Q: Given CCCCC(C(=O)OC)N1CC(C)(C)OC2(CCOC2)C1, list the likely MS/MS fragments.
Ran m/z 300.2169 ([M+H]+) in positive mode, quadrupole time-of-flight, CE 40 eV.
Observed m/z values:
- up to 5%: 86.0974 [C5H12N+] 138.0917 [C8H12NO+] 152.1438 [C10H18N+]
- 5 to 30%: 83.0500 [C5H7O+] 87.0815 [C5H11O+] 98.0969 [C6H12N+] 102.0556 [C4H8NO2+] 130.1234 [C7H16NO+] 154.1595 [C10H20N+] 156.1025 [C8H14NO2+] 158.1181 [C8H16NO2+] 171.1257 [C9H17NO2+] 184.1702 [C11H22NO+] 186.1860 [C11H24NO+] 200.1652 [C11H22NO2+] 212.1651 [C12H22NO2+] 214.1807 [C12H24NO2+] 240.1968 [C14H26NO2+]
- over 30%: 84.0816 [C5H10N+] 140.1441 [C9H18N+]
